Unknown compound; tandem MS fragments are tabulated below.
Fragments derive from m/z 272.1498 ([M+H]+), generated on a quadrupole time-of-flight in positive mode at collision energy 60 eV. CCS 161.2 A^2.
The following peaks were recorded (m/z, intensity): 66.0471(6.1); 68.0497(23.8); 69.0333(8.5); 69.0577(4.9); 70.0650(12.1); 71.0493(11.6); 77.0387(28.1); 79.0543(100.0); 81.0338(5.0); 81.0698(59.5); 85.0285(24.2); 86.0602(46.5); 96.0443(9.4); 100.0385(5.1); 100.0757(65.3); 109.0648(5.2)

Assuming [M+H]+, what neutral mass results? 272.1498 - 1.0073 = 271.1425 Da.
Formula: C13H21NO5, +2.0 ppm, RDBE 4 (one of 13 candidates at 10 ppm).
Observed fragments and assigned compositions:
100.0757 C5H10NO+, loss of C8H12O4
86.0602 C4H8NO+, loss of C9H14O4
85.0285 C4H5O2+, loss of C9H17NO3
81.0698 C6H9+, loss of C7H13NO5
79.0543 C6H7+, loss of C7H15NO5
77.0387 C6H5+, loss of C7H17NO5
68.0497 C4H6N+, loss of C9H16O5
So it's COC1(C(=O)O)CCN(C(=O)CCC2CCCO2)C1, which fits C13H21NO5.
